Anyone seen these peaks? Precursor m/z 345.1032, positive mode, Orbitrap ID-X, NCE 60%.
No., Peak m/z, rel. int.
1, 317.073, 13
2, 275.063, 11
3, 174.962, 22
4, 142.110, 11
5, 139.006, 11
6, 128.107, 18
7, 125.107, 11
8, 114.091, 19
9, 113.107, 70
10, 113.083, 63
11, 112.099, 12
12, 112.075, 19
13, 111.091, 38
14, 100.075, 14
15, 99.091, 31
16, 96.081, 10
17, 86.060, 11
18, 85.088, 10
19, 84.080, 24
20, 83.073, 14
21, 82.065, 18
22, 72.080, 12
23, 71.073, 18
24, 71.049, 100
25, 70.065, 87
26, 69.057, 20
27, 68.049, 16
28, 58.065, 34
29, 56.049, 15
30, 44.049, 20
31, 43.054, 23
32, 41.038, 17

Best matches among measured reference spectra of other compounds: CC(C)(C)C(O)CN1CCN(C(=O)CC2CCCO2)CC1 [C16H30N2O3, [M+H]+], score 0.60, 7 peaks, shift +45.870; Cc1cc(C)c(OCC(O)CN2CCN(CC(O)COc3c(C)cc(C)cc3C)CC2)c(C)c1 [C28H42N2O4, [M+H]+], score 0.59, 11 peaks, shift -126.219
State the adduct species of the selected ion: [M+H]+
Candidate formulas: C15H21ClN2O3S (-0.6 ppm), C23H17ClO (-2.5 ppm), C18H14F2N2O3 (-3.9 ppm); 46 CHNOPSFCl formulas within 5 ppm
Deduce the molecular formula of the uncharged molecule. C15H21ClN2O3S
Give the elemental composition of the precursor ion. C15H22ClN2O3S+
Peak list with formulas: 113.107 C6H13N2+, 113.083 C6H11NO+, 111.091 C6H11N2+, 71.049 C4H7O+, 70.065 C4H8N+
Structure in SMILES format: O=S(=O)(c1cccc(Cl)c1)N1CCCN(C2CCOC2)CC1
